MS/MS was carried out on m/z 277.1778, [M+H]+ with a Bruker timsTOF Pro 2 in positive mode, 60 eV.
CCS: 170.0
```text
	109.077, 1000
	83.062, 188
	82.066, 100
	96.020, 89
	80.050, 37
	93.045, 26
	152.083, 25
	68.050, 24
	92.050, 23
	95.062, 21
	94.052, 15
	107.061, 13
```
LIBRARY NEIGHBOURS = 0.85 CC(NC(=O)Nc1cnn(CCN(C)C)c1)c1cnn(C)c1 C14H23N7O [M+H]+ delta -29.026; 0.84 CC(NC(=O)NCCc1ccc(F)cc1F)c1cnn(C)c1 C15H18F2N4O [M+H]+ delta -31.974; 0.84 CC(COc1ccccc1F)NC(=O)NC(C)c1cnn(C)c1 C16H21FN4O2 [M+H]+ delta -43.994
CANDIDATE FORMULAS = C15H23F3O (+1.5 ppm), C13H20N6O (+2.4 ppm), C11H25N4O2P (-3.6 ppm), C18H22F2 (+5.7 ppm), C17H24O3 (-7.3 ppm); 13 CHNOPSFCl formulas within 10 ppm
FORMULA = C13H20N6O
FRAGMENTS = 109.077 C6H9N2+, 96.020 C3H2N3O+
GROUPS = amide; pyrazole
NAME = N-[1-(1-tert-butyl-3-methyl-1H-pyrazol-4-yl)ethyl]-1H-1,2,3-triazole-4-carboxamide
SMILES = Cc1nn(C(C)(C)C)cc1C(C)NC(=O)c1c[nH]nn1
